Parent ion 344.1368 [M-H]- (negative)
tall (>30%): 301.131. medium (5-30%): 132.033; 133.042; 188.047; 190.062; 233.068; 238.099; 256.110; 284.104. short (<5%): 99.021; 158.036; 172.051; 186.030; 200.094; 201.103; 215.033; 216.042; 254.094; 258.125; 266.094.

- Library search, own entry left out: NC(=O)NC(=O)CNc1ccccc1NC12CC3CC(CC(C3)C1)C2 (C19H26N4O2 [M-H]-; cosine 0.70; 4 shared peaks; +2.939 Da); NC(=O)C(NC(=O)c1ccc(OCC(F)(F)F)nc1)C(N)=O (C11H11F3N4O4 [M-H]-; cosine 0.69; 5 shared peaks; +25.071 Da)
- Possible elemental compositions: C16H19N5O4 (+1.1 ppm), C11H25F2N5OS2 (-8.1 ppm), C12H29ClN3O2PS (+9.9 ppm); 55 CHNOPSFCl formulas within 10 ppm
- What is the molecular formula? C16H19N5O4
- Key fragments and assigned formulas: 301.131 C15H17N4O3-, 284.104 C15H14N3O3-, 256.110 C14H14N3O2-, 238.099 C14H12N3O-, 233.068 C10H9N4O3-, 190.062 C9H8N3O2-, 188.047 C9H6N3O2-, 133.042 C7H5N2O-
- Give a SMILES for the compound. NC(=O)C(NC(=O)c1ccc2c(c1)[nH]c(=O)n2C1CCCC1)C(N)=O
- Instrument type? Bruker timsTOF Pro 2
- Energy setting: stepped 20/40/60 eV
- Collision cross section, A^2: 189.8
